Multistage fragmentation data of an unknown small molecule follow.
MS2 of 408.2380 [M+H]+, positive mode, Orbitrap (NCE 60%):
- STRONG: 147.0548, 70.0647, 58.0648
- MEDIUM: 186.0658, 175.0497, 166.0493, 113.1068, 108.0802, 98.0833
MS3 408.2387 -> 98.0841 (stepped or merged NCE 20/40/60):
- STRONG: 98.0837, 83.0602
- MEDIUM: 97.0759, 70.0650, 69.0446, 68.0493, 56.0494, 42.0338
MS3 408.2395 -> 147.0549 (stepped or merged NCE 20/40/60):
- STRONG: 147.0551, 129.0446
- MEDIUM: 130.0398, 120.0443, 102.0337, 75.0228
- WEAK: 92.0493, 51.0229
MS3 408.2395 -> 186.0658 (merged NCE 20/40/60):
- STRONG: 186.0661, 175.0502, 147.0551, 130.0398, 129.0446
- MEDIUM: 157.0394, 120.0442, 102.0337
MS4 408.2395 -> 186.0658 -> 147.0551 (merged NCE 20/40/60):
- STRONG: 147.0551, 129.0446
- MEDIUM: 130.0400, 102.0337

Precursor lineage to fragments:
C23H30N5O2+ -(C18H20N3O2)-> C5H10N2+
C23H30N5O2+ -(C13H22N2O)-> C10H8N3O+ -(C2HN)-> C8H7N2O+
formula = C23H29N5O2
smiles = CN1CCN(CC#CCOC2CCN(C(=O)c3cnc4ccccc4n3)CC2)CC1
